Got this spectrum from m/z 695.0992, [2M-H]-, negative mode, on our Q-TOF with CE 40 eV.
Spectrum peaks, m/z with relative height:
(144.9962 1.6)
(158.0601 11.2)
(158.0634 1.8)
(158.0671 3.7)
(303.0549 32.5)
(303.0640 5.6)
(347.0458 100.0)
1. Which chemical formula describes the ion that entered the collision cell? C28H23N8O10S2-
2. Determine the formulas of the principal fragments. 347.0458 C14H11N4O5S-
3. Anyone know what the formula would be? C14H12N4O5S
4. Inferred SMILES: Cc1oc(C(=O)O)cc1S(=O)(=O)Nc1ccc(-c2nnc[nH]2)cc1
